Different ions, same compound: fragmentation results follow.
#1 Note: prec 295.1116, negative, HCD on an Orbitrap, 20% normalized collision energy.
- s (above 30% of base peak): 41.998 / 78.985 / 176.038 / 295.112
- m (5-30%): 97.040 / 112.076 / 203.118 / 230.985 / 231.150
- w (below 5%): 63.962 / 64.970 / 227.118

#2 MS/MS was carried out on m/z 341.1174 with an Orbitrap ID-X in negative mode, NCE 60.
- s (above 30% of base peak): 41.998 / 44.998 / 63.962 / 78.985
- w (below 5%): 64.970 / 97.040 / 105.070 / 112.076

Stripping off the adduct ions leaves 296.1189 from 295.1116 as [M-H]-; 296.1192 from 341.1174 as [M+HCOO]-.
What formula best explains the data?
C14H20N2O3S
Peak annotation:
from the [M-H]- precursor, 203.118 C12H15N2O-, 176.038 C6H10NO3S-, 97.040 C4H5N2O-, 78.985 CH3O2S-, 41.998 CNO-
Assigned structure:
N(Cc1cccc(C)c1)C1(C(N)=O)CCS(=O)(=O)CC1
